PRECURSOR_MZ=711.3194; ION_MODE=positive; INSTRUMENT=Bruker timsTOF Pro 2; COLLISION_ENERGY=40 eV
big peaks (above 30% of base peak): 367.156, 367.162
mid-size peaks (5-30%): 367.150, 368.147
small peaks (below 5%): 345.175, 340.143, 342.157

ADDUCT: [2M+Na]+
FORMULA: C18H21FN4O2
SMILES: COC(=O)c1ccc(N2CCN(C(C)c3cccc(F)c3)CC2)nn1
